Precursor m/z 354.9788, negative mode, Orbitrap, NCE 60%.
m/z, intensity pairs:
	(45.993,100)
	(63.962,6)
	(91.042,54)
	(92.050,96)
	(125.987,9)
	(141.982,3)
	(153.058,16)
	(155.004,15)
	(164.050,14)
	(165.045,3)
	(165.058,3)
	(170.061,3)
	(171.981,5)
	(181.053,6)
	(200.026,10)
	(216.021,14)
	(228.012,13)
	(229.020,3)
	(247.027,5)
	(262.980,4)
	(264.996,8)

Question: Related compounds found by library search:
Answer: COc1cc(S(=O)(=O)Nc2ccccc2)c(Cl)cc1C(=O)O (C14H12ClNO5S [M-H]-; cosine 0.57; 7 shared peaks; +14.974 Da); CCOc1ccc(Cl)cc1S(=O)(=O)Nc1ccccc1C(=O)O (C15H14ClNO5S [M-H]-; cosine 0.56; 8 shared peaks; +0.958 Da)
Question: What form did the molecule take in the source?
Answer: [M-H]-
Question: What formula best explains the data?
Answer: C13H9ClN2O6S
Question: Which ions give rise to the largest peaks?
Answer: 264.996 C12H8ClNO2S-, 228.012 C12H6NO2S-, 92.050 C6H6N-, 91.042 C6H5N-, 45.993 NO2-
Question: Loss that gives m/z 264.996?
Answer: CNO4
Question: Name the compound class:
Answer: Benzene and substituted derivatives / Sulfanilides
Question: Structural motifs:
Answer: carboxylic acid; aniline nitrogen; nitro; sulfonamide; benzene ring; aryl chloride
Question: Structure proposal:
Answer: O=C(O)c1ccccc1NS(=O)(=O)c1ccc(Cl)c([N+](=O)[O-])c1
